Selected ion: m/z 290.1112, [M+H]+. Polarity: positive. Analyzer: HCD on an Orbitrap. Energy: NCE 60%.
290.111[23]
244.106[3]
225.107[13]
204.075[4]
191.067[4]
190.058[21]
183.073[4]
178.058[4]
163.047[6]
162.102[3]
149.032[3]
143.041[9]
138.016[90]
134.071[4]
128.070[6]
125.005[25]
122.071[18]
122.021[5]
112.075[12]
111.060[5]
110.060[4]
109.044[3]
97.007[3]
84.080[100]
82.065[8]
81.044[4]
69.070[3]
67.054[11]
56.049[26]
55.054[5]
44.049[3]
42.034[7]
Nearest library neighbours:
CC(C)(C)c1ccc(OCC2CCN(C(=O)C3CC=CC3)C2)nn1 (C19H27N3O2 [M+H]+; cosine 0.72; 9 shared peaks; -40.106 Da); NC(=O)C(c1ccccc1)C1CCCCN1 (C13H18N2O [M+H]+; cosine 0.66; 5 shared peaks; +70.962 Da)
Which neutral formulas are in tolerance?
C12H14F3N3O2 (+0.4 ppm), C10H11N9O2 (+1.2 ppm), C8H16N7O3P (-4.5 ppm); 15 CHNOPSFCl formulas within 5 ppm
Formula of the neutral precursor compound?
C12H14F3N3O2
Top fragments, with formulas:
225.107 C11H13F2N3+, 190.058 C7H7F3N3+, 143.041 C6H5F2N2+, 122.071 C6H8N3+, 112.075 C6H10NO+, 84.080 C5H10N+, 67.054 C5H7+, 56.049 C3H6N+
Is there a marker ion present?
84.080 = tetrahydropyridinium (piperidine type)
Structure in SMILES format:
c1c(N2CCCC(C(=O)O)C2)nc(C)nc1C(F)(F)F
